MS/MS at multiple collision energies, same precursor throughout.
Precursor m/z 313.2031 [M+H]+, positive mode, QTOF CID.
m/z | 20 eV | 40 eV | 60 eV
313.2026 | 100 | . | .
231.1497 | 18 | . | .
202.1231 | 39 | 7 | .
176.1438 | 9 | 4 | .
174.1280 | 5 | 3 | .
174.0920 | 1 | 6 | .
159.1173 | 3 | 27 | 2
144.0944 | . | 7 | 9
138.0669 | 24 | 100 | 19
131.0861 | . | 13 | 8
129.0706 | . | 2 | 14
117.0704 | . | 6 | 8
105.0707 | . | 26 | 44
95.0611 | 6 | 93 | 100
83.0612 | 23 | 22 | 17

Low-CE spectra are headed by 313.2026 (C18H25N4O+); high-CE spectra are headed by 95.0611 (C5H7N2+).
- Assign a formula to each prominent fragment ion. 231.1497 C14H19N2O+, 202.1231 C13H16NO+, 159.1173 C12H15+, 138.0669 C6H8N3O+, 131.0861 C10H11+, 129.0706 C10H9+, 105.0707 C8H9+, 95.0611 C5H7N2+
- Top-ranked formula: C18H24N4O
- Give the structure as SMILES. Cc1ccccc1C1CCN(C(=O)NCc2cnn(C)c2)CC1
